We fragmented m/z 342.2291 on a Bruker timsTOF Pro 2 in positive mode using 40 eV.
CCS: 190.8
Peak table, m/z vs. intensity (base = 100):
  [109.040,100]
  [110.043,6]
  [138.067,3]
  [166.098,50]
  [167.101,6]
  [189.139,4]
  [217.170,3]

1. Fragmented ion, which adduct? [M+H]+
2. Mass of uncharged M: 341.2216
3. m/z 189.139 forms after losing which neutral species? C7H11N3O
4. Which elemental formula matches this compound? C19H27N5O
5. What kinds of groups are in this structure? amide, tertiary amine, aniline nitrogen, benzene ring, piperazine, pyrazole
6. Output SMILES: Cc1cccc(N2CCN(CCCNC(=O)c3cn[nH]c3C)CC2)c1
